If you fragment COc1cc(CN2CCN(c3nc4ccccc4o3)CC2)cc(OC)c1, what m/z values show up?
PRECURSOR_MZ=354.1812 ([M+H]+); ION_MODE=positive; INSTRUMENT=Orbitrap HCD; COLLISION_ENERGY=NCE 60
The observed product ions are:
major [above 30% of base peak]: 151.0753 [C9H11O2+]
moderate [5-30%]: 77.0383 [C6H5+]; 91.0539 [C7H7+]; 95.0489 [C6H7O+]; 96.0806; 121.0647 [C8H9O+]
minor [below 5%]: 68.0492 [C4H6N+]; 93.0696 [C7H9+]; 108.0568 [C7H8O+]; 123.0804 [C8H11O+]; 135.0551 [C7H7N2O+]; 136.0519 [C8H8O2+]
